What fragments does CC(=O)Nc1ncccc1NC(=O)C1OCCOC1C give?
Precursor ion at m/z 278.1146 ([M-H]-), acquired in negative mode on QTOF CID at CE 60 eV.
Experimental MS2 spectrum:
intense (>30%): 108.056 [C5H6N3-], 118.041 [C6H4N3-], 134.036 [C6H4N3O-], 174.066 [C9H8N3O-]
moderate (5-30%): 91.029 [C5H3N2-], 107.025, 131.047, 146.072 [C8H8N3-], 159.043
faint (<5%): 82.008, 107.045, 116.025 [C6H2N3-], 132.057 [C7H6N3-], 133.027, 172.050 [C9H6N3O-], 192.080
Collision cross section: 164.8
